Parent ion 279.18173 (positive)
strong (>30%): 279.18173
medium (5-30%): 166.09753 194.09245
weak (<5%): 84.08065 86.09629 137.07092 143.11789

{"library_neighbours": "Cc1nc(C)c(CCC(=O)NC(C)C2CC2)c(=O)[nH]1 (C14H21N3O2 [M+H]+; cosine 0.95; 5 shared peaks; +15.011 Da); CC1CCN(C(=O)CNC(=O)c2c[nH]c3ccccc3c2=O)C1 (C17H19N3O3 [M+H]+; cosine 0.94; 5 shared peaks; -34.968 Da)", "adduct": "[M+H]+", "formula": "C14H22N4O2", "precursor_ion": "C14H23N4O2+", "neutral_losses": "C5H11N (piperidine) to 194.09245", "smiles": "Cn1cncc1CCC(=O)NCC(=O)N1CCCCC1", "instrument": "Orbitrap ID-X", "collision_energy": "NCE 20"}
